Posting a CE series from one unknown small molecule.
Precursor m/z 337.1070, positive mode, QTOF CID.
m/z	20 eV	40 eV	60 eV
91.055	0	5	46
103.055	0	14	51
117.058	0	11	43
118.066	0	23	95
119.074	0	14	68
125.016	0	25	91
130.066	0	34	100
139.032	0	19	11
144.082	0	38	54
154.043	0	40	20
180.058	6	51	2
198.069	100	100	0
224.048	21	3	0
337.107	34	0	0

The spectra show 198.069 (C10H13ClNO+) as the strongest signal at low energy, with 130.066 (C9H8N+) taking its place at high energy.
Question: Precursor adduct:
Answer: [M+H]+
Question: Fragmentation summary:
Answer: 224.048 C11H11ClNO2+, 198.069 C10H13ClNO+, 180.058 C10H11ClN+, 154.043 C8H9ClN+, 144.082 C10H10N+, 139.032 C8H8Cl+, 130.066 C9H8N+, 125.016 C7H6Cl+
Question: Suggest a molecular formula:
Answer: C15H17ClN4O3
Question: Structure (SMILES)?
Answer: Cc1nonc1CNC(=O)N1CCOC(c2ccccc2Cl)C1
Question: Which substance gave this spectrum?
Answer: 2-(2-chlorophenyl)-N-[(4-methyl-1,2,5-oxadiazol-3-yl)methyl]morpholine-4-carboxamide
